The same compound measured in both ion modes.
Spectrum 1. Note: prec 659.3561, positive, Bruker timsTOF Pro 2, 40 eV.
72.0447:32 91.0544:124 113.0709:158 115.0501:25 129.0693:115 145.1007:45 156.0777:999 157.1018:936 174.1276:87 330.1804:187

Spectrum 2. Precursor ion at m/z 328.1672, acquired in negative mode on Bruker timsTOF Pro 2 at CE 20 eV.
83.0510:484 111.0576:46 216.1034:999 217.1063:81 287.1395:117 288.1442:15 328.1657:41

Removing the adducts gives 329.1744 from 659.3561 as [2M+H]+, 329.1745 from 328.1672 as [M-H]-.
State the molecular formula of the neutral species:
C18H23N3O3
Write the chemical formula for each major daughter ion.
from the [M-H]- precursor, 287.1395 C16H19N2O3-, 216.1034 C13H14NO2-, 111.0576 C5H7N2O-, 83.0510 C5H7O-
Structure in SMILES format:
Cc1noc(C)c1NC(=O)NC(c1ccccc1)C1(CO)CCC1
